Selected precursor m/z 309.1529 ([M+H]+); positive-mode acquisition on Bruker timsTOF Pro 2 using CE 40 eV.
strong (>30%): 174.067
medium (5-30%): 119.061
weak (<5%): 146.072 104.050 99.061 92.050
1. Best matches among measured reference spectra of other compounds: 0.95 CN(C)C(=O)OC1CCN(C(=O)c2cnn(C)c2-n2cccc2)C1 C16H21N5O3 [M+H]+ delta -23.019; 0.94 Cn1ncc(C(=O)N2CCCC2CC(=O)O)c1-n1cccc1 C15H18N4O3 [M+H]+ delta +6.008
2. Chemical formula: C15H18F2N4O
3. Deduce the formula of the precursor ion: C15H19F2N4O+
4. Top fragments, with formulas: 174.067 C9H8N3O+; 92.050 C6H6N+
5. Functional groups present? amide, pyrazole
6. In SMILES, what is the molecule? Cn1ncc(C(=O)NC2CCC(F)(F)CC2)c1-n1cccc1
